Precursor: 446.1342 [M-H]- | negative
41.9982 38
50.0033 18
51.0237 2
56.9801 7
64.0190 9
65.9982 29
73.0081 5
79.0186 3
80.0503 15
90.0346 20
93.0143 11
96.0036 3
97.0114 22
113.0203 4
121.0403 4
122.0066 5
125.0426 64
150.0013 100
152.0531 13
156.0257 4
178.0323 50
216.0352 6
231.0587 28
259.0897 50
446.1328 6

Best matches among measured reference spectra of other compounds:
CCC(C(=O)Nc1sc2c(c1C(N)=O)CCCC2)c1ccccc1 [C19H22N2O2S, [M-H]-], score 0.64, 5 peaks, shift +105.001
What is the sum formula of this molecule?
C22H23F2N3O3S
Give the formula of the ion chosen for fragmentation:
C22H22F2N3O3S-
Write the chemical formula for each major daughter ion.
90.0346 C6H4N-, 50.0033 C3N-, 41.9982 CNO-
Any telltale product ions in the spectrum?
41.9982 = cyanate
Canonical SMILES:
NC(=O)c1c(NC(=O)C2CCCN(C(=O)c3cc(F)cc(F)c3)C2)sc2c1CCCC2
MS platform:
Orbitrap ID-X, MSn scans merged into one pseudo-MS2
Which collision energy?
stepped or merged NCE 20/40/45/60
